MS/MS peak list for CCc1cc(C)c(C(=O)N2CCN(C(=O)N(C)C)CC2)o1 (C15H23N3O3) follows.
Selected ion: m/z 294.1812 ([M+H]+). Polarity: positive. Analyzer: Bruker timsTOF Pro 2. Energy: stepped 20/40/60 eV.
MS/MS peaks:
# ProductMz;intensity [%]
137.061;100
72.045;16
184.109;12
294.182;8
134.097;7
79.054;4
249.124;4
94.041;4
122.037;3
81.070;3
179.093;2
77.039;2
Ion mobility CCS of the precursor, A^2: 165.6
